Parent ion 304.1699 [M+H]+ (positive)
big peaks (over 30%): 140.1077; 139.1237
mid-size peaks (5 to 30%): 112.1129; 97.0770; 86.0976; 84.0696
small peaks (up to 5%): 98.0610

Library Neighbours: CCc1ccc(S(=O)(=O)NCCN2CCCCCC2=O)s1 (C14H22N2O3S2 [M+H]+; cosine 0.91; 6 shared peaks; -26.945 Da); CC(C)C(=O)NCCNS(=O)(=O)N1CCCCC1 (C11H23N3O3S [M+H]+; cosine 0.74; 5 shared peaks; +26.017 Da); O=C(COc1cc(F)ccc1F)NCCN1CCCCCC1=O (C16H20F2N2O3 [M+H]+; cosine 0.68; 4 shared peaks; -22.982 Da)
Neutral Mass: 303.1617
Candidate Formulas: C21H21NO (+1.0 ppm), C11H19F2N7O (+2.3 ppm), C13H25N3O3S (+3.2 ppm); 19 CHNOPSFCl formulas within 10 ppm
Formula: C13H25N3O3S
Precursor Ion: C13H26N3O3S+
Rdbe: 3
Name: N-[2-(2-oxoazepan-1-yl)ethyl]piperidine-1-sulfonamide
Smiles: C(CNS(=O)(=O)N1CCCCC1)N1CCCCCC1=O
Instrument: Bruker timsTOF Pro 2
Collision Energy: 60 eV
Ccs: 164.8
